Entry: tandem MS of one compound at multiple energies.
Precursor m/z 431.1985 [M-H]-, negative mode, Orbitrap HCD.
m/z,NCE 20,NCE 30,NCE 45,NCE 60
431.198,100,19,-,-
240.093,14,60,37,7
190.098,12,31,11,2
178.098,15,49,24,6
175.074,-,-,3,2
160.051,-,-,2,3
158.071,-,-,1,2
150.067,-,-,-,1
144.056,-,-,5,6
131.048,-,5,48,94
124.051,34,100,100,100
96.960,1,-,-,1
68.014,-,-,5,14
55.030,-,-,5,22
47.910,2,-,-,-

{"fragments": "240.093 C14H11FN3-", "formula": "C24H25FN6O", "class": "Benzimidazoles", "name": "Mizolastine", "smiles": "CN(c1nccc(=O)[nH]1)C1CCN(c2nc3ccccc3n2Cc2ccc(F)cc2)CC1"}
